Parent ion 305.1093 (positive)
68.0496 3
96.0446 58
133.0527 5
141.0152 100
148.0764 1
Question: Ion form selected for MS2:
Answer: [M+H]+
Question: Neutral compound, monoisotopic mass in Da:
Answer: 304.1023
Question: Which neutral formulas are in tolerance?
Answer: C21H17Cl (+0.5 ppm), C16H14F2N2O2 (-1.0 ppm), C11H14F6N2O (+3.3 ppm), C19H16N2S (-4.6 ppm); 28 CHNOPSFCl formulas within 5 ppm
Question: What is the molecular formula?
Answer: C16H14F2N2O2
Question: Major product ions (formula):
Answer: 141.0152 C7H3F2O+; 133.0527 C8H7NO+; 96.0446 C5H6NO+
Question: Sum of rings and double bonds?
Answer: 10
Question: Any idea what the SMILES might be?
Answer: O=C(c1c(F)cccc1F)N1CC(COc2cccnc2)C1
Question: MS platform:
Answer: Orbitrap ID-X
Question: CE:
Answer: NCE 60
